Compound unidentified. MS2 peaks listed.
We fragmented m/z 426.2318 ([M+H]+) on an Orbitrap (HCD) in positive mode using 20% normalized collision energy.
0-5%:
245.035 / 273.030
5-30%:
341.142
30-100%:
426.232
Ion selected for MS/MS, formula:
C23H32N5OS+
Q: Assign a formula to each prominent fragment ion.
341.142 C18H21N4OS+
Which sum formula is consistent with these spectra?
C23H31N5OS
Double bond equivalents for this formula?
11
Annotation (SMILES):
O=C(NCCN1CCCCC1)C1CCN(c2nccnc2Sc2ccccc2)CC1
Name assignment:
1-[3-(PHENYLSULFANYL)PYRAZIN-2-YL]-N-[2-(PIPERIDIN-1-YL)ETHYL]PIPERIDINE-4-CARBOXAMIDE
